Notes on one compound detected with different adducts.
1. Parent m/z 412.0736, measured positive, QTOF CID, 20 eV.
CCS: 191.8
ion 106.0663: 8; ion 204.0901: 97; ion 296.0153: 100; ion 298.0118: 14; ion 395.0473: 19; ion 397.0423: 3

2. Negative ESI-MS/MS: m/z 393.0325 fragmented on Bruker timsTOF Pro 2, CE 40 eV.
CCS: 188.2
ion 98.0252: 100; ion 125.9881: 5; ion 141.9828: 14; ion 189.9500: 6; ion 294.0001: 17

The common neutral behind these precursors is 394.0398 from 412.0736 as [M+NH4]+, 394.0398 from 393.0325 as [M-H]-.
formula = C17H15ClN2O5S
fragments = from the [M+NH4]+ precursor, 395.0473 C17H16ClN2O5S+, 296.0153 C13H11ClNO3S+, 106.0663 C7H8N+
smiles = c1cc(NS(=O)(=O)c2cccc(Cl)c2O)ccc1CN1C(=O)CCC1=O
